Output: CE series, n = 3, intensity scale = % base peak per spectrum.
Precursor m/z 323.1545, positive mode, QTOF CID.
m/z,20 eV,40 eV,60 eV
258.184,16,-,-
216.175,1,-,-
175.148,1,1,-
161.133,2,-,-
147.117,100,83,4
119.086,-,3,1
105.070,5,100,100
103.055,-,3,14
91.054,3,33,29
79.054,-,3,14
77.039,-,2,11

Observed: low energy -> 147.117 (C11H15+) base peak; high energy -> 105.070 (C8H9+) base peak.
- Ion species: [M+H]+
- Empirical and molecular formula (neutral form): C15H22N4O2S
- Structural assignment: CC(C)Cc1ccc(CS(=O)(=O)C(C)c2nnnn2C)cc1
- Substance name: 1-methyl-5-(1-{[4-(2-methylpropyl)phenyl]methanesulfonyl}ethyl)-1H-1,2,3,4-tetrazole
